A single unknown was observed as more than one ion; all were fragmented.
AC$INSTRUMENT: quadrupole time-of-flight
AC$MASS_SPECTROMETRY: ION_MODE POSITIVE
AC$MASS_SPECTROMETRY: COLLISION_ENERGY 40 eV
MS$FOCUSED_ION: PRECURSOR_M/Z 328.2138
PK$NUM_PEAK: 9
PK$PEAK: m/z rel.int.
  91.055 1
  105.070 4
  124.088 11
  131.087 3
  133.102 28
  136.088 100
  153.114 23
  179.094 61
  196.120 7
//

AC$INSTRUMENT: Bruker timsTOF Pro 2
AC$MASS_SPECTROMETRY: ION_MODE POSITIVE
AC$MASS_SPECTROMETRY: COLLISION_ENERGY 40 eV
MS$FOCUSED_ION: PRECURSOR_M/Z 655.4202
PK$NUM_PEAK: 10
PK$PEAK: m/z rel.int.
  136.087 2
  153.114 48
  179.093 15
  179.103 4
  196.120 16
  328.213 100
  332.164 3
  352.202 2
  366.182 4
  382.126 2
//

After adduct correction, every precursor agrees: 327.2065 from 328.2138 as [M+H]+; 327.2065 from 655.4202 as [2M+H]+.
Q: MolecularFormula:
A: C18H25N5O
Q: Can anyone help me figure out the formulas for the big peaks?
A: from the [M+H]+ precursor, 179.094 C8H11N4O+, 153.114 C7H13N4+, 136.088 C7H10N3+, 133.102 C10H13+, 124.088 C6H10N3+
Q: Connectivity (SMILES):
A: Cc1cc(C)cc(C(C)NC(=O)NCc2nnc3n2CCCC3)c1
